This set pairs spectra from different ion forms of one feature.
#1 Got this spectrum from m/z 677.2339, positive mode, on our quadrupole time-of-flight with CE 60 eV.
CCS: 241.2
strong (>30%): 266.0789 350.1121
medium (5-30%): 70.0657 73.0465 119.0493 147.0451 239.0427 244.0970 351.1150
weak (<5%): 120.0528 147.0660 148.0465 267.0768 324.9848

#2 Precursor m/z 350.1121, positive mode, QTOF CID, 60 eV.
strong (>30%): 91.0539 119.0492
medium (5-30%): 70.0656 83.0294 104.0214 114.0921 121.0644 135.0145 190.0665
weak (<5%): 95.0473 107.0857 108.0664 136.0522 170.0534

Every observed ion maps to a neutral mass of 327.1223 from 677.2339 as [2M+Na]+; 327.1229 from 350.1121 as [M+Na]+.
Which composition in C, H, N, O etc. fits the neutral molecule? C17H17N3O4. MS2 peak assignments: from the [M+Na]+ precursor, 119.0492 C8H7O+, 114.0921 C6H12NO+, 104.0214 C3H3N3Na+, 91.0539 C7H7+, 70.0656 C4H8N+. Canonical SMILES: Cc1nc(C2CCCN2C(=O)C2Cc3ccccc3C(=O)O2)no1.
